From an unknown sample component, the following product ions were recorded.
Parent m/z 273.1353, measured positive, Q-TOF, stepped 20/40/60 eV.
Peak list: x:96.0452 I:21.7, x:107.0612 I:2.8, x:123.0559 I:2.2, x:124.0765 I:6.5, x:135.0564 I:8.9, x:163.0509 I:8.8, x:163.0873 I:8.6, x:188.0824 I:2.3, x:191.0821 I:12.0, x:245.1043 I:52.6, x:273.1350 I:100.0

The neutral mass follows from [M+H]+ as 273.1353 - 1.0073 = 272.1280 Da.
Mass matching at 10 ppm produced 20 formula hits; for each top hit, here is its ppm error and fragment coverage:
C8H22Cl2N6 -1.0 ppm, 57%
C6H18ClFN8O +1.5 ppm, 62%
C11H17FN4O3 -1.6 ppm, 82%
C14H16N4O2 +2.6 ppm, 100%
C9H17ClN8 +5.7 ppm, 78%
Fragment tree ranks C14H16N4O2 first (+2.6 ppm, RDBE 9).
Assigned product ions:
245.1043 C12H13N4O2+, loss of ethylene (C2H4)
163.0873 C9H11N2O+, loss of C5H6N2O
135.0564 C7H7N2O+, loss of C7H10N2O
Match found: C14H16N4O2 / C1(c2noc(Cn3cnc(C4CCC4)cc3=O)n2)CC1
